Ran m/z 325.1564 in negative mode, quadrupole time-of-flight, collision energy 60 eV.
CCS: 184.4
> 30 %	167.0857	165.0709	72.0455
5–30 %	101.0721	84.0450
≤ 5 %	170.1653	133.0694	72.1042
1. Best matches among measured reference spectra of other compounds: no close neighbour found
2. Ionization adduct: [M-H]-
3. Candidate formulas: C19H22N2O3 (+1.9 ppm), C16H26ClF3O (+3.8 ppm), C19H22F4 (-6.4 ppm); 39 CHNOPSFCl formulas within 10 ppm
4. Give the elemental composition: C19H22N2O3
5. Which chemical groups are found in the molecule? amide, benzene ring
6. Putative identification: 3-[2-(diphenylmethoxy)acetamido]-N-methylpropanamide
7. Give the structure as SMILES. CNC(=O)CCNC(=O)COC(c1ccccc1)c1ccccc1
